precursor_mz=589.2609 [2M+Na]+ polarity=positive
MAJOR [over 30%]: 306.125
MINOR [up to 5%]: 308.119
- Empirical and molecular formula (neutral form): C13H21N3O2S
- How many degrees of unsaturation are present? 5
- Instrument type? Bruker timsTOF Pro 2
- Energy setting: 40 eV
- CCS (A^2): 256.9
